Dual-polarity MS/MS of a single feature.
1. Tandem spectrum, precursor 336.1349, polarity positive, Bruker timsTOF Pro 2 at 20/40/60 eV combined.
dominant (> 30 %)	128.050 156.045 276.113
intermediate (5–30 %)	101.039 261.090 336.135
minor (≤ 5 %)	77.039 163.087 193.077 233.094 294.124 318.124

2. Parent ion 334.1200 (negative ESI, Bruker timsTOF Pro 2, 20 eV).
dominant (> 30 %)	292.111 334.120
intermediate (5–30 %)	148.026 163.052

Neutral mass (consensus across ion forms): 335.1276 from 336.1349 as [M+H]+; 335.1273 from 334.1200 as [M-H]-
{"formula": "C19H17N3O3", "fragments": "from the [M+H]+ precursor, 318.124 C19H16N3O2+, 276.113 C17H14N3O+, 163.087 C9H11N2O+, 156.045 C10H6NO+, 128.050 C9H6N+", "name": "N-(2-acetamido-5-methoxyphenyl)quinoline-8-carboxamide", "smiles": "COc1ccc(NC(C)=O)c(NC(=O)c2cccc3cccnc23)c1"}
